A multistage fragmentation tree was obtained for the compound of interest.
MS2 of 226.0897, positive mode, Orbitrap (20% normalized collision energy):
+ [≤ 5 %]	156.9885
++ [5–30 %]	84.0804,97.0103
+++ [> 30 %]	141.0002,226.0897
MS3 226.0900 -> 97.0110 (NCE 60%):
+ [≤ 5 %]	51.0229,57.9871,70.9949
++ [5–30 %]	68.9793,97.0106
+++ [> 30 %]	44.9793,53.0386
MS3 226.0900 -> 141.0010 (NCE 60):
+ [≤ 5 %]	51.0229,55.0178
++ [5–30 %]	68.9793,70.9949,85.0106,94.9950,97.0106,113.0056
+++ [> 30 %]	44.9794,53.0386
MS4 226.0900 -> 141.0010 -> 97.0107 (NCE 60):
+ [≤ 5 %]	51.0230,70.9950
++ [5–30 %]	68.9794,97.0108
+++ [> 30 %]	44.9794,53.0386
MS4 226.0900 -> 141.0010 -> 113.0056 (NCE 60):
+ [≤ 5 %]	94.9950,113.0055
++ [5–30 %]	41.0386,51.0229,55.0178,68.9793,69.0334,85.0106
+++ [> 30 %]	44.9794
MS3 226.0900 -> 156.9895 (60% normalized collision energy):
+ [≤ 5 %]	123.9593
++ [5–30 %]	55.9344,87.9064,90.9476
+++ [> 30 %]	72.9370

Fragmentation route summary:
C11H16NO2S+ -(C6H11NO2)-> C5H5S+
C11H16NO2S+ -(C5H11N)-> C6H5O2S+ -(CO2)-> C5H5S+
C11H16NO2S+ -(C5H11N)-> C6H5O2S+ -(CO)-> C5H5OS+
adduct	[M+H]+
formula	C11H15NO2S
smiles	O=C(O)c1ccc(CN2CCCCC2)s1
name	5-(piperidin-1-ylmethyl)thiophene-2-carboxylic acid
